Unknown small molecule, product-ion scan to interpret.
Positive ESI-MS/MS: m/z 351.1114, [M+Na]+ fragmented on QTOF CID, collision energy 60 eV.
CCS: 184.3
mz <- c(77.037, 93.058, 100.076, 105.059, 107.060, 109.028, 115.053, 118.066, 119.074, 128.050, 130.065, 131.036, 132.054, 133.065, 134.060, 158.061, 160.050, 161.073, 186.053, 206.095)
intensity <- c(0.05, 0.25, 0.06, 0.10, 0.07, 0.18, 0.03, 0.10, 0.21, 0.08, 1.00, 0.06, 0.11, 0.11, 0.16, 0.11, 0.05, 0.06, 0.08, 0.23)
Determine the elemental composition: C18H17FN2O3
Name: 3-fluoro-N-[2-(7-methyl-3,4-dihydro-2H-1,4-benzoxazin-4-yl)-2-oxoethyl]benzamide
Translate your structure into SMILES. Cc1ccc2c(c1)OCCN2C(=O)CNC(=O)c1cccc(F)c1
